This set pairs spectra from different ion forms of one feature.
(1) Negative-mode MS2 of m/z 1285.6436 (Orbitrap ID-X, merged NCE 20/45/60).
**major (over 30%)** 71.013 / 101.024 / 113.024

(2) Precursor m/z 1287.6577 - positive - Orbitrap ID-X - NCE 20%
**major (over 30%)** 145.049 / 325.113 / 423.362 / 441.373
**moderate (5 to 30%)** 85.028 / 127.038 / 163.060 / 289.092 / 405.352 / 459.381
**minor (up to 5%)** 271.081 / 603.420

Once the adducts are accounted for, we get 1286.6509 from 1285.6436 as [M-H]-; 1286.6504 from 1287.6577 as [M+H]+.
Anyone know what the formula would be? C60H102O29. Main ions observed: from the [M+H]+ precursor, 325.113 C12H21O10+, 289.092 C12H17O8+, 163.060 C6H11O5+, 145.049 C6H9O4+, 85.028 C4H5O2+. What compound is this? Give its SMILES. C(O)C1OC(OC2C(CO)OC(OC3CCC4C(=CCC5C4(C)C(O)CC4(C)C(C(C)CCC(OC6OC(COC7OC(CO)C(O)C(O)C7O)C(O)C(O)C6OC6OC(CO)C(O)C(O)C6O)C(C)(C)O)CCC54C)C3(C)C)C(O)C2O)C(O)C(O)C1O. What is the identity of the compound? Isomogroside V.
